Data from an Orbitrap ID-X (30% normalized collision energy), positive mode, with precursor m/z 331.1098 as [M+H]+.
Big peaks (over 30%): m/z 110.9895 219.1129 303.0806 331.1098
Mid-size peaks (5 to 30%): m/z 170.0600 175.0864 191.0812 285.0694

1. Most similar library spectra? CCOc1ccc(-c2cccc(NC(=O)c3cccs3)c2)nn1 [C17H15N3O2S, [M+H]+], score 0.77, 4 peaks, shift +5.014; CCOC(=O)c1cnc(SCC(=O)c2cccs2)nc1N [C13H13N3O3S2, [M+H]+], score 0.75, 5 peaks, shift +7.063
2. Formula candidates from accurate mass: C12H18F4N2O2S (0.0 ppm), C13H22F3O2PS (-1.5 ppm), C17H18N2O3S (-3.9 ppm); 38 CHNOPSFCl formulas within 5 ppm
3. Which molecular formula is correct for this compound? C17H18N2O3S
4. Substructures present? amide, carbamate, benzene ring, thiophene
5. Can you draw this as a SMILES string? CCOC(=O)Nc1ccc2c(c1)CCCN2C(=O)c1cccs1
